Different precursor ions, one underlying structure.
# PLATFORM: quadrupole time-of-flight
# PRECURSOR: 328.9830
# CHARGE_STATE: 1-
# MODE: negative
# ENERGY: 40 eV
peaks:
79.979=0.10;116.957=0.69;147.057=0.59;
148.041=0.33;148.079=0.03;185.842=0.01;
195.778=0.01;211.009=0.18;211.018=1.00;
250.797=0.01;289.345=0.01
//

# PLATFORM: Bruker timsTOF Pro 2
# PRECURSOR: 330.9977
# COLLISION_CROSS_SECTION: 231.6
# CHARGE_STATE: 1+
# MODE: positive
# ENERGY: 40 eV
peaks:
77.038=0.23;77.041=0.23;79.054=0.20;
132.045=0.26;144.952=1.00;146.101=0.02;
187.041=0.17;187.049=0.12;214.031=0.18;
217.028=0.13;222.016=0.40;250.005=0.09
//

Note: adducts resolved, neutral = 329.9903 from 328.9830 as [M-H]-, 329.9904 from 330.9977 as [M+H]+.
Formula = C12H11ClN2O3S2
Fragments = from the [M+H]+ precursor, 222.016 C11H9ClNS+, 214.031 C12H8NOS+, 144.952 C5H2ClOS+, 132.045 C8H6NO+, 77.038 C6H5+
Name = 3-chloro-N-(4-methyl-3-sulfamoylphenyl)thiophene-2-carboxamide
Smiles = Cc1ccc(NC(=O)c2sccc2Cl)cc1S(N)(=O)=O
